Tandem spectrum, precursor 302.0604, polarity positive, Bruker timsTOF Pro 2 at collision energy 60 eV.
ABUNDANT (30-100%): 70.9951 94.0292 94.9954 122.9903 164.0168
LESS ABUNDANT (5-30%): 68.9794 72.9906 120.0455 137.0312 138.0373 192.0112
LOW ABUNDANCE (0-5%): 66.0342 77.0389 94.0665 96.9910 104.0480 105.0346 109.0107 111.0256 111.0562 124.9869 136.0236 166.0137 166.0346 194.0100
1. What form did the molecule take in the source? [M+H]+
2. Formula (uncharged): C14H11N3O3S
3. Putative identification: 2-(furan-2-yl)-N-(3-hydroxypyridin-2-yl)-5-methyl-1,3-thiazole-4-carboxamide
4. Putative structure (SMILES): Cc1sc(-c2ccco2)nc1C(=O)Nc1ncccc1O
